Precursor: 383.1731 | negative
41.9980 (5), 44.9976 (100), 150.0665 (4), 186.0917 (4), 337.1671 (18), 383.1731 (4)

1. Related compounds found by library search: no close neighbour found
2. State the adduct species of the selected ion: [M+HCOO]-
3. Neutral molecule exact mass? 338.1743
4. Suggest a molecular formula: C19H22N4O2
5. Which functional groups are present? lactam; urea; benzene ring; pyridine
6. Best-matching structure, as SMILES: Cc1ccc(N2CC(NC(=O)NCc3ccccn3)CC2=O)cc1C
7. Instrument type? Orbitrap ID-X
8. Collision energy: NCE 15/20/60 merged
